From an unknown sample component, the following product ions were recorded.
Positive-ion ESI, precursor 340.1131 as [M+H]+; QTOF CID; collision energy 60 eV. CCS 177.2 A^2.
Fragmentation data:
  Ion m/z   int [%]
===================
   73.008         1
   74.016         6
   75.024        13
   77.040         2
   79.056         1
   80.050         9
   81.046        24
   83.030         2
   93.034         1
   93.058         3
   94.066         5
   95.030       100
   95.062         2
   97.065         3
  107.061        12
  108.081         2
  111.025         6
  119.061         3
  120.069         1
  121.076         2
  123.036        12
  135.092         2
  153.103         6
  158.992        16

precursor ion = C15H19FN3O3S+
fragments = 158.992 C6H4FO2S+, 97.065 C6H9O+, 95.030 C6H4F+
formula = C15H18FN3O3S
smiles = O=S(=O)(NCC1CCCOC1c1cn[nH]c1)c1ccccc1F
name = 2-fluoro-N-{[(2R,3S)-2-(1H-pyrazol-4-yl)oxan-3-yl]methyl}benzene-1-sulfonamide
